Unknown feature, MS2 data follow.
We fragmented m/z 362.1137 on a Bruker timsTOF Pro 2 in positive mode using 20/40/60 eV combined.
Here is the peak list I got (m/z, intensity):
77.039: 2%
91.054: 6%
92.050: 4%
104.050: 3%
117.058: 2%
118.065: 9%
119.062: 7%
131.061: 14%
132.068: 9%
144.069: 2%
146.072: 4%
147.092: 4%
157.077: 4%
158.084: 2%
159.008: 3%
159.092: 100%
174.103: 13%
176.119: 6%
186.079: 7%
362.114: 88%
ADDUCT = [M+H]+
PRECURSOR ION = C18H18F2N3OS+
FORMULA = C18H17F2N3OS
SMILES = CCn1c(CNC(=O)CSc2cc(F)ccc2F)nc2ccccc21
